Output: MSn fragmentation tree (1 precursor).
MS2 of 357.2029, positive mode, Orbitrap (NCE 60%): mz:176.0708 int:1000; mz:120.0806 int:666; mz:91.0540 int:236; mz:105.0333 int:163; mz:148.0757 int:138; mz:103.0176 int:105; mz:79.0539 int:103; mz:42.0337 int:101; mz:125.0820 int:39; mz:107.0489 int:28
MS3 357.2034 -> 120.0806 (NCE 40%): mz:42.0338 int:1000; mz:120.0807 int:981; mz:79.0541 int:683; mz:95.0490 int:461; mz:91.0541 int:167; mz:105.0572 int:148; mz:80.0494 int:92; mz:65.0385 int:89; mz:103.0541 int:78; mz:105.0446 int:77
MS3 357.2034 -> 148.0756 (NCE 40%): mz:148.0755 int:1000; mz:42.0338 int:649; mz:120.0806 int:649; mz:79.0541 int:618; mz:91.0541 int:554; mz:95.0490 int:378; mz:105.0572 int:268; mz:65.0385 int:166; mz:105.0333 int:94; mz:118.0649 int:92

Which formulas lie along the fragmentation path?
C18H25N6O2+ -(C10H15N5O2)-> C8H10N+
C18H25N6O2+ -(C9H15N5O)-> C9H10NO+
Adduct	[M+H]+
Formula	C18H24N6O2
Smiles	CN(C)C(=O)c1ccc(C(=O)N2CCC(c3nc(N)n(C)n3)CC2)cc1
